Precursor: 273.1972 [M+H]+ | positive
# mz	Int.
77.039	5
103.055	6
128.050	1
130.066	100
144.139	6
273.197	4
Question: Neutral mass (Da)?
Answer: 272.1889
Question: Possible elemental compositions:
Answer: C17H24N2O (+3.9 ppm), C12H24F4N2 (+8.7 ppm), C10H21FN8 (+9.6 ppm); 8 CHNOPSFCl formulas within 10 ppm
Question: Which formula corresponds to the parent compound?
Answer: C17H24N2O
Question: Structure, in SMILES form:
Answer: C(O)C1(CC)CCN(Cc2ccc3cc[nH]c3c2)CC1
Question: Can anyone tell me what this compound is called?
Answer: {4-ethyl-1-[(1H-indol-6-yl)methyl]piperidin-4-yl}methanol
Question: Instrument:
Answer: Bruker timsTOF Pro 2
Question: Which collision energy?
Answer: 20/40/60 eV combined
